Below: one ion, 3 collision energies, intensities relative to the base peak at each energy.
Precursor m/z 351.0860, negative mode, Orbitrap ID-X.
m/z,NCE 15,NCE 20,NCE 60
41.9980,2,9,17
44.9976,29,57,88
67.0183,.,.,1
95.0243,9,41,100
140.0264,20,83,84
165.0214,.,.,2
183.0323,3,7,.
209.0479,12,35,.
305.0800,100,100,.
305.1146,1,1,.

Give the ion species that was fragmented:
[M+HCOO]-
Label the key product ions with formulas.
305.0800 C14H14ClN4O2-; 209.0479 C10H10ClN2O-; 41.9980 CNO-
Neutral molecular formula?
C14H15ClN4O2
In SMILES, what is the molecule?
Cc1c(Cl)cccc1NC(=O)NCCn1ncccc1=O
